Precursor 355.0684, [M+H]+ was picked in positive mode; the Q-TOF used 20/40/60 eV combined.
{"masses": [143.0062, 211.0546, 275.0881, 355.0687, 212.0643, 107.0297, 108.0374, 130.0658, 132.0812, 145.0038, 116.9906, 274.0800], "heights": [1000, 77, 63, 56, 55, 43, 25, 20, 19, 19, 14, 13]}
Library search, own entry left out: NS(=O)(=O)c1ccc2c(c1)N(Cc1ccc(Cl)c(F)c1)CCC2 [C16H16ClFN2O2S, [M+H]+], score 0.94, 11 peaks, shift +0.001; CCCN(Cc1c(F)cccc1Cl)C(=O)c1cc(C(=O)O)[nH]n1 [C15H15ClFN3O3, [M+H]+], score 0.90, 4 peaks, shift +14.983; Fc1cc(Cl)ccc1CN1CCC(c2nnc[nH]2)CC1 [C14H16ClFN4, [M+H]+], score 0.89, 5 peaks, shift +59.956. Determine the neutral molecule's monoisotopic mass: 354.0605. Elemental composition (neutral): C16H16ClFN2O2S. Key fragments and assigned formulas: 143.0062 C7H5ClF+, 107.0297 C7H4F+. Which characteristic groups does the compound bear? aniline nitrogen; sulfonamide; benzene ring; aryl fluoride; aryl chloride. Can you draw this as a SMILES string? c12cc(S(N)(=O)=O)ccc1CCCN2Cc1ccc(F)cc1Cl.
